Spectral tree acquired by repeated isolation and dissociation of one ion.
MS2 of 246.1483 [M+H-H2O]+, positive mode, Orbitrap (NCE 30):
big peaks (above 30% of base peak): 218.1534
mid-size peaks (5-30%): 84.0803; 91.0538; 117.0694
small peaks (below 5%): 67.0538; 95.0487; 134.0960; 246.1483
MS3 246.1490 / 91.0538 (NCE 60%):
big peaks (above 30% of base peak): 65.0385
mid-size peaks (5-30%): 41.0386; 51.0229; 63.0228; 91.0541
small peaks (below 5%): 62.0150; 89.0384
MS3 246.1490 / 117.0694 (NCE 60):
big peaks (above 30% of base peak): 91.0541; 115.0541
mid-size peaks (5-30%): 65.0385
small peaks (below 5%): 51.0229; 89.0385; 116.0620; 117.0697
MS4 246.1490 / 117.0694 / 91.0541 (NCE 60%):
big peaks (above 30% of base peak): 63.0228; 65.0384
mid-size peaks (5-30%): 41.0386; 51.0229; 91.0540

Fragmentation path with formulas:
C15H20NO2+, minus C8H13NO2 gives C7H7+
C15H20NO2+, minus C6H11NO2 gives C9H9+, minus C2H2 gives C7H7+
Question: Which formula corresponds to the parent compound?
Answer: C15H21NO3
Question: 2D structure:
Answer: O=C(O)C1(NC(CO)Cc2ccccc2)CCCC1
